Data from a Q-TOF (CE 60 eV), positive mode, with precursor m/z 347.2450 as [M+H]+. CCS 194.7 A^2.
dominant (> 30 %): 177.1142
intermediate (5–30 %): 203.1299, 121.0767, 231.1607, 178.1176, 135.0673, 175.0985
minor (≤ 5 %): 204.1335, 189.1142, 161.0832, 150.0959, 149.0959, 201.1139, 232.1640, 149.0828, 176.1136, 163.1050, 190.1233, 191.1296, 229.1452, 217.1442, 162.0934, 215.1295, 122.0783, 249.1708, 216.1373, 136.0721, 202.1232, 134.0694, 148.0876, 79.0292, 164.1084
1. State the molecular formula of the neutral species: C19H30N4O2
2. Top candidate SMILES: c1nc(N2CCCC2)cc(N2CCC(OCC3CCCCO3)CC2)n1
